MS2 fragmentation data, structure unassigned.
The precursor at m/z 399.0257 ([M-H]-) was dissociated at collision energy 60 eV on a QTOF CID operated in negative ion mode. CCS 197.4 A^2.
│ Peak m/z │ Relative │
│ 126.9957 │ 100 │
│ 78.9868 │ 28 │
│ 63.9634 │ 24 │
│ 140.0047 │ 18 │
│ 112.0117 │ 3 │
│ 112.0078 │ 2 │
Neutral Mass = 400.0318
Precursor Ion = C16H16ClN2O4S2-
Fragments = 140.0047 C5H4N2OS-; 126.9957 C6H4ClO-; 78.9868 CH3O2S-; 63.9634 O2S-
Formula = C16H17ClN2O4S2
Rdbe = 9
Groups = amide, sulfone, benzene ring, thiazole, aryl chloride
Smiles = CC1(NC(=O)c2csc(COc3ccc(Cl)cc3)n2)CCS(=O)(=O)C1
